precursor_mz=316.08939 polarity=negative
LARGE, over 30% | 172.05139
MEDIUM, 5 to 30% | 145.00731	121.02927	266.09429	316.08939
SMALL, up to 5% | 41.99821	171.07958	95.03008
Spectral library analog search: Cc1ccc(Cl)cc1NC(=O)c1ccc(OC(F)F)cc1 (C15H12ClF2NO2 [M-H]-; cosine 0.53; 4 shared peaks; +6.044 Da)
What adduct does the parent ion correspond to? [M-H]-
Based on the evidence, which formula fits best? C16H13F2N3O2
Interpreted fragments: 172.05139 C9H6N3O-, 121.02927 C7H5O2-, 41.99821 CNO-
Can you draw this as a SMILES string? Cc1[nH]nc2cc(NC(=O)c3cccc(OC(F)F)c3)ccc12
MS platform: Orbitrap ID-X
Which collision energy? NCE 45
